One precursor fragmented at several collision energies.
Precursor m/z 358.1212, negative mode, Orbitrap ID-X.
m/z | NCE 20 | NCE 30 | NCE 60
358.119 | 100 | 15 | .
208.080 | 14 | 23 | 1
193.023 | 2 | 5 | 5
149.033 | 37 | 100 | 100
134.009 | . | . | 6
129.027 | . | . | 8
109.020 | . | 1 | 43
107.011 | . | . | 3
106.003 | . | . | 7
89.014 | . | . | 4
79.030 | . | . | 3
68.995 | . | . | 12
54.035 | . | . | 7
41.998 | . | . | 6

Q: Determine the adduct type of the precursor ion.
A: [M-H]-
Q: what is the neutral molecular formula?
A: C16H20F3N3OS
Q: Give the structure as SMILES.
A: CC(C)CC(C)c1sccc1NC(=O)c1cn(C)nc1C(F)(F)F
Q: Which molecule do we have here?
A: Penthiopyrad
